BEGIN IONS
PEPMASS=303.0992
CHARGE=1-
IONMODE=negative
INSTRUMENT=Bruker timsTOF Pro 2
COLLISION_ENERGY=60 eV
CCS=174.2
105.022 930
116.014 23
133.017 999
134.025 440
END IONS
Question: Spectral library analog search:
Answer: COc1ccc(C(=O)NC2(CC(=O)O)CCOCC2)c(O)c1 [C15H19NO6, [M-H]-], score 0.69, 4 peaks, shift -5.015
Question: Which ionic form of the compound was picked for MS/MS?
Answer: [M-H]-
Question: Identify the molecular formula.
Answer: C15H16N2O5
Question: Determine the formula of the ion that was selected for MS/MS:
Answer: C15H15N2O5-
Question: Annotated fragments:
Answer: 134.025 C7H4NO2-, 133.017 C7H3NO2-, 105.022 C6H3NO-
Question: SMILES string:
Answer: CCOc1cc(C#N)ccc1OC1CCN(CC(=O)O)C1=O
